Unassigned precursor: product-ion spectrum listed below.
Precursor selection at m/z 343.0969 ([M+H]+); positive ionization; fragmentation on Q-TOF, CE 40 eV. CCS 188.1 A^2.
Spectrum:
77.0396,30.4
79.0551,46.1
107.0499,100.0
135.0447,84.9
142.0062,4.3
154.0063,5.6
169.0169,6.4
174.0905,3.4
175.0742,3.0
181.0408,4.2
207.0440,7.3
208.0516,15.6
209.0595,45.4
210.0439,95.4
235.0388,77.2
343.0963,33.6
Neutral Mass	342.0884
Formula	C17H15ClN4O2
Groups	amide; benzene ring; furan; aryl chloride
Name	N-[3-chloro-4-(5-methyl-1H-1,2,4-triazol-3-yl)phenyl]-2-cyclopropylfuran-3-carboxamide
Smiles	Cc1nc(-c2ccc(NC(=O)c3ccoc3C3CC3)cc2Cl)n[nH]1
